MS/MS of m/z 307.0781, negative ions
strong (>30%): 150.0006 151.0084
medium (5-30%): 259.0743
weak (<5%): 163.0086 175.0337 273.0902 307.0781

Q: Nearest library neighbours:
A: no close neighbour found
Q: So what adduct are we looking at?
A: [M-H]-
Q: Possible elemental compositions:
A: C16H14F2O4 (-2.1 ppm), C15H12N6S (+3.1 ppm), C9H19F3N2O2S2 (+4.5 ppm); 29 CHNOPSFCl formulas within 5 ppm
Q: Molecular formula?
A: C15H12N6S
Q: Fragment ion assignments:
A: 175.0337 C9H7N2S-; 151.0084 C5H3N4S-; 150.0006 C5H2N4S-
Q: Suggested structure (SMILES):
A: Cc1nc2ccccc2nc1CSc1ncnc2nc[nH]c12
Q: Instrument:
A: Orbitrap ID-X
Q: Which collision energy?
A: NCE 45%
